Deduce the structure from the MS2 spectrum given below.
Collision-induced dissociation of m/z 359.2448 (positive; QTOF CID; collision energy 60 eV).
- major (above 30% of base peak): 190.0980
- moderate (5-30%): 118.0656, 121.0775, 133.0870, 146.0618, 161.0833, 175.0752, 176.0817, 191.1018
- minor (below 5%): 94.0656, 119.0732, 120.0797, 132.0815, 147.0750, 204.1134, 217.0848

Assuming [M+H]+, what neutral mass results? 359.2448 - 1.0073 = 358.2375 Da.
Tolerance 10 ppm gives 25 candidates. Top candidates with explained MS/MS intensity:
C20H30N4O2 +1.8 ppm, 85%
C18H29F3N4 +8.6 ppm, 73%
C16H26N10 +9.3 ppm, 80%
Best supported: C20H30N4O2, mass error +1.8 ppm, RDBE 8.
My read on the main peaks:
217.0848 C11H11N3O2+, loss of C9H20N
190.0980 C10H12N3O+, loss of C10H19NO
132.0815 C9H10N+, loss of C11H21N3O2
120.0797 C8H10N+, loss of C12H21N3O2
119.0732 C8H9N+, loss of C12H22N3O2
118.0656 C8H8N+, loss of C12H23N3O2
Output: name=1,4,6-trimethyl-5-{3-[3-(2-methylpropyl)pyrrolidin-1-yl]-3-oxopropyl}-1H,2H,3H-pyrazolo[3,4-b]pyridin-3-one; formula=C20H30N4O2; smiles=Cc1nc2c(c(C)c1CCC(=O)N1CCC(CC(C)C)C1)c(=O)[nH]n2C
